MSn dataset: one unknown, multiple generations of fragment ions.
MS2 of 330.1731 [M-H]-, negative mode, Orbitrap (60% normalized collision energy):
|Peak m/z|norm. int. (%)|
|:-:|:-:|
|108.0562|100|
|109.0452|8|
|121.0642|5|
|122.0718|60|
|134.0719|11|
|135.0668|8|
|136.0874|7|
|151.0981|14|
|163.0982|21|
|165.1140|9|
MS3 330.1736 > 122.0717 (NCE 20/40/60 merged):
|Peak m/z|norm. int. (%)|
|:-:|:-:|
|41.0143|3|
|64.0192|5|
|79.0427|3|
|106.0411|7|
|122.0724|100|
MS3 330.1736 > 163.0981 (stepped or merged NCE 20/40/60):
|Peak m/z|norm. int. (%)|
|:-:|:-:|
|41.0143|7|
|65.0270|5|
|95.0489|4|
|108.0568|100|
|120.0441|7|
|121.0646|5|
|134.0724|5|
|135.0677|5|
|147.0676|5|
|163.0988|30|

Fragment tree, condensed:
C17H21FN5O- -(C11H13FN2O)-> C6H8N3-
C17H21FN5O- -(C9H10FNO)-> C8H11N4-
{"formula": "C17H22FN5O", "smiles": "Cc1nc(C2CCN(CC(=O)NCc3ccc(C)c(F)c3)C2)n[nH]1"}
